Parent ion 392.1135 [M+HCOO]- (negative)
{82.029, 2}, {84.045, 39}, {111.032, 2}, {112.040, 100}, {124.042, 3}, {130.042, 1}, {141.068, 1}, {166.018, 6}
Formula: C16H18ClN5O2
Fragments: 166.018 C7H5ClN3-; 112.040 C5H6NO2-; 84.045 C4H6NO-
Smiles: c1c(Cl)c(N2CC(N3CC(C(=O)NC)CC3=O)C2)nc(C)c1C#N
Instrument: Bruker timsTOF Pro 2
Collision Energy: 60 eV
Ccs: 192.2
